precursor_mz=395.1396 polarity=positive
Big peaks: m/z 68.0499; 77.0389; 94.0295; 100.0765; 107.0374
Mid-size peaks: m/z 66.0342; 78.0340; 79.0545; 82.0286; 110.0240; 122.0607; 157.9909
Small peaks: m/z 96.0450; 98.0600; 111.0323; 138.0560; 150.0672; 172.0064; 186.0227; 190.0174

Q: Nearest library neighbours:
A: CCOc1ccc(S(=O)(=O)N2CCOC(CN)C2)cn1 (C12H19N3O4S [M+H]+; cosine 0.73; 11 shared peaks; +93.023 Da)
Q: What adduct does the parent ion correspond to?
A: [M+H]+
Q: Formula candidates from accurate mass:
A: C17H22N4O5S (+3.1 ppm), C19H20F2N2O5 (-4.3 ppm), C14H26N4O5S2 (-5.4 ppm), C16H25F2N2O3PS (+8.0 ppm), C19H23FN2O4S (-10.0 ppm); 157 CHNOPSFCl formulas within 10 ppm
Q: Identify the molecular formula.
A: C17H22N4O5S
Q: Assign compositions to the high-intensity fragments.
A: 122.0607 C7H8NO+; 100.0765 C5H10NO+; 94.0295 C5H4NO+; 68.0499 C4H6N+; 66.0342 C4H4N+
Q: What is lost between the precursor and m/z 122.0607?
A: C10H15N3O4S
Q: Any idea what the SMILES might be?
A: CCOc1ccc(S(=O)(=O)N2CC(OC)CC2c2nc(C3CC3)no2)cn1
Q: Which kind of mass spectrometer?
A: Bruker timsTOF Pro 2
Q: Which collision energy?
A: 60 eV
Q: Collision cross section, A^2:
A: 188.2
